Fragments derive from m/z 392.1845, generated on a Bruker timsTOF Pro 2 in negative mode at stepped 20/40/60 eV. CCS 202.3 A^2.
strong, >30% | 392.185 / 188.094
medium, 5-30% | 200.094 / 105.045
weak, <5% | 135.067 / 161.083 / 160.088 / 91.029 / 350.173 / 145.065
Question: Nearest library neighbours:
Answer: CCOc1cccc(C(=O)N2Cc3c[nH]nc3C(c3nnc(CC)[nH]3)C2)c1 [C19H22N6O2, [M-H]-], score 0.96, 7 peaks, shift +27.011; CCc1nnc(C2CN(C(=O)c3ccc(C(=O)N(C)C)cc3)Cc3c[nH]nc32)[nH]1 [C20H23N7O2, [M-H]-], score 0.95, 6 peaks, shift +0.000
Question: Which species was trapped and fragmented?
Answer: [M-H]-
Question: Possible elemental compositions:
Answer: C17H32NO7P (+0.3 ppm), C20H23N7O2 (+1.2 ppm), C28H24FN (+6.4 ppm), C20H28FN3O2S (+8.0 ppm), C25H23N5 (-9.1 ppm); 76 CHNOPSFCl formulas within 10 ppm
Question: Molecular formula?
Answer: C20H23N7O2
Question: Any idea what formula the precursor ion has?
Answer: C20H22N7O2-
Question: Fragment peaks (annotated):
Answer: 200.094 C10H10N5-, 188.094 C9H10N5-, 105.045 C6H5N2-
Question: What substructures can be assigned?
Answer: amide; benzene ring; pyrazole
Question: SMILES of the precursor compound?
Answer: c1ccc(CNC(C)=O)cc1C(=O)N1Cc2c[nH]nc2C(c2nnc(CC)[nH]2)C1
